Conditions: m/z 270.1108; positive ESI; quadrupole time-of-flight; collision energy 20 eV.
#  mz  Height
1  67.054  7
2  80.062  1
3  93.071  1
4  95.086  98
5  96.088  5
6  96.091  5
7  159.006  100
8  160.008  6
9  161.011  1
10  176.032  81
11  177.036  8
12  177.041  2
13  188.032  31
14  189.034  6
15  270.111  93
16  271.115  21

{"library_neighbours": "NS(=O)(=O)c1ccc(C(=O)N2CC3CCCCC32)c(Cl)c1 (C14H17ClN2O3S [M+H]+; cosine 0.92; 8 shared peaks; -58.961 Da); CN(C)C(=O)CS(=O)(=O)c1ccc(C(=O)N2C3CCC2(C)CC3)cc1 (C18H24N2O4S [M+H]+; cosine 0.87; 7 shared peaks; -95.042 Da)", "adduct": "[M+H-H2O]+", "candidate_formulas": "C10H22ClNO6 (+1.8 ppm), C14H16F3NO2 (+2.7 ppm), C9H19F2N3O3S (+8.9 ppm); 32 CHNOPSFCl formulas within 10 ppm", "formula": "C14H16F3NO2", "fragments": "176.032 C7H5F3NO+; 159.006 C7H2F3O+; 95.086 C7H11+", "groups": "amide, alcohol, benzene ring, aryl fluoride", "smiles": "O=C(NCC(O)C1CCCC1)c1cc(F)c(F)c(F)c1", "name": "N-(2-cyclopentyl-2-hydroxyethyl)-3,4,5-trifluorobenzamide"}
